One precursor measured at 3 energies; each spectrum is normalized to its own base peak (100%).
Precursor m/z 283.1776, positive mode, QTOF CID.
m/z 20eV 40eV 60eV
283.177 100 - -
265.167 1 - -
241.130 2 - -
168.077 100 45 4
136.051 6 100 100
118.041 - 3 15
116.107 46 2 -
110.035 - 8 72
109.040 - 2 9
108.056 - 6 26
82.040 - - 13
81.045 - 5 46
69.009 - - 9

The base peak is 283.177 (C13H23N4O3+) when the collision energy is low and 136.051 (C6H6N3O+) when it is high.
- Determine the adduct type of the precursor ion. [M+H]+
- Neutral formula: C13H22N4O3
- Please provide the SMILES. COCCn1ccc(NC(=O)N2CC(OC(C)C)C2)n1
